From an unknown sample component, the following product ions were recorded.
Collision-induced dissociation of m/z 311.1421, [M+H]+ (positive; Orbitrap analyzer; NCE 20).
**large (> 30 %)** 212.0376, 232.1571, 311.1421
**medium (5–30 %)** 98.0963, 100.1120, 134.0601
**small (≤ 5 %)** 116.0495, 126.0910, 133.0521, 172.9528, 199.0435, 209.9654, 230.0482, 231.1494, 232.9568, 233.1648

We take [M+H]+, so the intact neutral weighs 311.1421 - 1.0073 = 310.1348 Da.
Of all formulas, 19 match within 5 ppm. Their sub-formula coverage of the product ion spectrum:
C13H24F2N2S2 -0.2 ppm, 51%
C15H22N2O3S -0.9 ppm, 97%
C13H16F2N6O -1.7 ppm, 56%
C8H22N8OS2 -3.1 ppm, 53%
In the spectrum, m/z 232.1571 is attributed to C14H20N2O+ from C15H22N2O3S, which C13H16F2N6O cannot reproduce.
The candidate C15H22N2O3S wins on explained fragment intensity; error -0.9 ppm, RDBE 6.
What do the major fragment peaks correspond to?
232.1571 C14H20N2O+, loss of CH3O2S
212.0376 C9H10NO3S+, loss of C6H13N
134.0601 C8H8NO+, loss of C7H15NO2S
100.1120 C6H14N+, loss of C9H9NO3S
98.0963 C6H12N+, loss of C9H11NO3S
Output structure CC1CCN(C(=O)c2ccccc2N(C)S(C)(=O)=O)CC1, formula C15H22N2O3S.
